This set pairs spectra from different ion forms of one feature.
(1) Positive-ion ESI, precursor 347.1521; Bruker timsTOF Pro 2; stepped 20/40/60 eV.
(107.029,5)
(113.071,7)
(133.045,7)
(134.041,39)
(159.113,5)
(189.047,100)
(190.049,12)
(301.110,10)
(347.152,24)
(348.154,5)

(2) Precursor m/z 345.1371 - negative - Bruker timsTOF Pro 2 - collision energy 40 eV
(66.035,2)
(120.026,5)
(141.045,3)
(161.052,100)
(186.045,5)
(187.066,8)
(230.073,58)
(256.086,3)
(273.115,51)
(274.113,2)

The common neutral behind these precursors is 346.1448 from 347.1521 as [M+H]+, 346.1444 from 345.1371 as [M-H]-.
FORMULA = C17H19FN4O3
FRAGMENTS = from the [M-H]- precursor, 230.073 C12H9FN3O-, 161.052 C9H6FN2-
SMILES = CCOC(=O)N1CCN(C(=O)c2cc(-c3ccc(F)cc3)[nH]n2)CC1
NAME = ethyl 4-[5-(4-fluorophenyl)-1H-pyrazole-3-carbonyl]piperazine-1-carboxylate
